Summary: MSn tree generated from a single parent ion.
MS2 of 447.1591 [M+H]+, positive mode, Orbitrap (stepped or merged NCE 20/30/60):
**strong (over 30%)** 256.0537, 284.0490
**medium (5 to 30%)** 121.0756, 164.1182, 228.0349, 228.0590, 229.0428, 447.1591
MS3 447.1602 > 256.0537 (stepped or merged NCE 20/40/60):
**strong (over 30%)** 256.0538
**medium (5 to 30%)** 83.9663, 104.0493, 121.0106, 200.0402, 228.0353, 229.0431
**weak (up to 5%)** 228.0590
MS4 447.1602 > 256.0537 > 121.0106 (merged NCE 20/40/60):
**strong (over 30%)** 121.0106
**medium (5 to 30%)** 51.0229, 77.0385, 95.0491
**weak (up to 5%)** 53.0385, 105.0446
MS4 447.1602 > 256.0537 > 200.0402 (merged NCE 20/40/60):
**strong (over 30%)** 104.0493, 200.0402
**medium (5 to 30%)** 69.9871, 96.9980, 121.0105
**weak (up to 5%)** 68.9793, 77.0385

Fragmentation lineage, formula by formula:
C23H23N6O2S+ -(C10H13N3O)-> C13H10N3OS+
Question: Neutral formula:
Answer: C23H22N6O2S
Question: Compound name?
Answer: 7-METHYL-5-{2-OXO-2-[4-(PYRIDIN-2-YL)PIPERAZIN-1-YL]ETHYL}-2-PHENYL-4H,5H-[1,3]THIAZOLO[4,5-D]PYRIDAZIN-4-ONE
Question: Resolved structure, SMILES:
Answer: Cc1nn(CC(=O)N2CCN(c3ccccn3)CC2)c(=O)c2nc(-c3ccccc3)sc12
